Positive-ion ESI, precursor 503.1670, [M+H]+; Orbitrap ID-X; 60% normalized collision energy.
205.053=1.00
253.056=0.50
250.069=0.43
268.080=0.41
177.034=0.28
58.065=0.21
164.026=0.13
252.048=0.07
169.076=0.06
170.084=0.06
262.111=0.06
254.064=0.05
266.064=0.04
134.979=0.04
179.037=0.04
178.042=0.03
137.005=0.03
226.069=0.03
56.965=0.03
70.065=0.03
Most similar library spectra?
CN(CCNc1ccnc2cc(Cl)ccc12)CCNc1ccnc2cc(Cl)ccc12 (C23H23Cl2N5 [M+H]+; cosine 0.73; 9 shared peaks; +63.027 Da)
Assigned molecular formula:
C28H27ClN4OS
Label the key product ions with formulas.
268.080 C16H14NOS+; 250.069 C16H12NS+; 205.053 C11H10ClN2+; 164.026 C9H7ClN+; 58.065 C3H8N+
Resolved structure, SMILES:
Cc1ccc(NCCN(C)CCNc2ccnc3cc(Cl)ccc23)c2c(=O)c3ccccc3sc12
